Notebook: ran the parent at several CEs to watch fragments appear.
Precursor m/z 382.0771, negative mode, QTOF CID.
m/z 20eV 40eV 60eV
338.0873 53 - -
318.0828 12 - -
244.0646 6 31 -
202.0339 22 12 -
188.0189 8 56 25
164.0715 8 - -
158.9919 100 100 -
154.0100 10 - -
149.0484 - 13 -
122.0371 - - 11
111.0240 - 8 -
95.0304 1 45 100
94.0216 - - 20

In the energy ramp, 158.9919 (C6H4FO2S-) starts as the base peak and 95.0304 (C6H4F-) ends as it.
Note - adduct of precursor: [M-H]-. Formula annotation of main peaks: 338.0873 C16H17FNO4S-, 244.0646 C10H14NO4S-, 202.0339 C8H9FNO2S-, 188.0189 C7H7FNO2S-, 158.9919 C6H4FO2S-, 122.0371 C7H6O2-, 95.0304 C6H4F-, 94.0216 C6H3F-. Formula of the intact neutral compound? C17H18FNO6S. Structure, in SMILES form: COc1ccc(CN(C)S(=O)(=O)c2ccc(F)c(C(=O)O)c2)cc1OC.
